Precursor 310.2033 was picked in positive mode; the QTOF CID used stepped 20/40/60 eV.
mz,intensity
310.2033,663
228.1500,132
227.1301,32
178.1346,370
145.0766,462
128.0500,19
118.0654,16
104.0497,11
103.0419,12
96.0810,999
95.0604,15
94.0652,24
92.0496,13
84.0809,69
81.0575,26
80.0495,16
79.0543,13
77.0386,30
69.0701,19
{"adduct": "[M+H]+", "formula": "C18H23N5", "smiles": "Cc1cnn(CC2CCCN2Cc2nc3ccccc3n2C)c1"}
